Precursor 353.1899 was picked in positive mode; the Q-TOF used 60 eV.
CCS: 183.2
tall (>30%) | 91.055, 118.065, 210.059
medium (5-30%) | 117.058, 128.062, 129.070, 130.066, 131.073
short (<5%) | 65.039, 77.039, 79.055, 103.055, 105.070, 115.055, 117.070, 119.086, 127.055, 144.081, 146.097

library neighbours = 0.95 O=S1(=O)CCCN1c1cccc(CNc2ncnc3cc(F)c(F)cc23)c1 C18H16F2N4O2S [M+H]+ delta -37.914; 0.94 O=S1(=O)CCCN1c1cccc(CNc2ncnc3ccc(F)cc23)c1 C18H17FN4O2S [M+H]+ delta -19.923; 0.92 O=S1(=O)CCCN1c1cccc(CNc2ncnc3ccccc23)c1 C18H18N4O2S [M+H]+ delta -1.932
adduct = [M+H]+
formula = C18H28N2O3S
rdbe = 6
groups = secondary amine, aniline nitrogen, sulfonamide, benzene ring
smiles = CC1(C)CC(NCc2cccc(N3CCCS3(=O)=O)c2)C(C)(C)O1
